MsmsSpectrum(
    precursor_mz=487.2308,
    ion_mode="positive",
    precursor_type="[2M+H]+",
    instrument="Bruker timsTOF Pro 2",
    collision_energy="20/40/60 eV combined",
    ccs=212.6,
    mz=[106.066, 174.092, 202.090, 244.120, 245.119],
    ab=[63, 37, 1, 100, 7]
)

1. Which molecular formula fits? C12H13N5O
2. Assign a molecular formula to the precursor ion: C24H27N10O2+
3. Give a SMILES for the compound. O=C(Nc1ccc(Cc2nnn[nH]2)cc1)C1CC1
